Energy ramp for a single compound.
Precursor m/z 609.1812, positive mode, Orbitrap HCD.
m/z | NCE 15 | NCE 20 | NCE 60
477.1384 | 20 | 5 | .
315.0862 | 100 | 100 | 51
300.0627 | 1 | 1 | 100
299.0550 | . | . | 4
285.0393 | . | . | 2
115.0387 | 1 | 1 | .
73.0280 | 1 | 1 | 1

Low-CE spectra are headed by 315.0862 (C17H15O6+); high-CE spectra are headed by 300.0627 (C16H12O6+).
Question: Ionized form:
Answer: [M+H]+
Question: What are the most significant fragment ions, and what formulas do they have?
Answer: 477.1384 C23H25O11+; 315.0862 C17H15O6+; 300.0627 C16H12O6+
Question: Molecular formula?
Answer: C28H32O15
Question: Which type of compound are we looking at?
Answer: Isoflavonoids
Question: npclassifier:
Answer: Shikimates and Phenylpropanoids > Isoflavonoids
Question: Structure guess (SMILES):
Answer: COc1ccc(-c2coc3cc(OC4OC(COC5OCC(O)C(O)C5O)C(O)C(O)C4O)c(OC)c(O)c3c2=O)cc1
Question: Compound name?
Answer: Kakkalide
Question: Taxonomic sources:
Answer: Pueraria montana
